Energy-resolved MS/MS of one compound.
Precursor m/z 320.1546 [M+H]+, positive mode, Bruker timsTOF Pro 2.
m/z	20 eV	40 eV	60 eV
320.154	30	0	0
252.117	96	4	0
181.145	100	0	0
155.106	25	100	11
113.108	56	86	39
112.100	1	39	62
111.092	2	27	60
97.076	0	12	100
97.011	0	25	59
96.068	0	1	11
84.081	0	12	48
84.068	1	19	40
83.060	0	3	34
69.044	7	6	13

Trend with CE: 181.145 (C9H17N4+) dominant early, 97.076 (C5H9N2+) dominant late.
1. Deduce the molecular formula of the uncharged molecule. C15H21N5OS
2. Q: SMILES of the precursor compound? CCN1CCN(C(=O)NCc2ccsc2)CC1c1ncc[nH]1
